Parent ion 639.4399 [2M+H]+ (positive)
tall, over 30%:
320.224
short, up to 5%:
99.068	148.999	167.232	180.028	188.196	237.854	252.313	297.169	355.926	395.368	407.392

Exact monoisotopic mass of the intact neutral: 319.2147. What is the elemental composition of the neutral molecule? C19H29NO3. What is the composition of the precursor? C38H59N2O6+. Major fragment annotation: 320.224 C19H30NO3+; 99.068 C5H9NO+. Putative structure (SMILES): COC(C)(C(=O)NCC1CCCOC1C(C)C)c1ccccc1. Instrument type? Bruker timsTOF Pro 2. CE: 20 eV. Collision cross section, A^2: 244.0.
